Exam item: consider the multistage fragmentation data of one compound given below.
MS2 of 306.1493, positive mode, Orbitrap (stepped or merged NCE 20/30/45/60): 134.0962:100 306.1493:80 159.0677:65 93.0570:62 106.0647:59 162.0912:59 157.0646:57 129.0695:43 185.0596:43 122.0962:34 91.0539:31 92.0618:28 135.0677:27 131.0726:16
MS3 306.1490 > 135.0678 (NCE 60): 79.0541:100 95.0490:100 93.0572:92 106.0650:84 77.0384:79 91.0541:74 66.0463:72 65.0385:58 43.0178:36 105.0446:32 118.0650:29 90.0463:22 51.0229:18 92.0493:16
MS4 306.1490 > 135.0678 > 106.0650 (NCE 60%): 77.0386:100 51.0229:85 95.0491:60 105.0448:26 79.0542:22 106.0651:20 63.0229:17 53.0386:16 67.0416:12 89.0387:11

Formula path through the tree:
C20H20NO2+ -(C12H11O)-> C8H9NO+ -(CHO)-> C7H8N+
Q: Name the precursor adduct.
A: [M+H]+
Q: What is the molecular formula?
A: C20H19NO2
Q: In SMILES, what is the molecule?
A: c1cccc2ccc(OCC(=O)N(CC)c3ccccc3)cc12
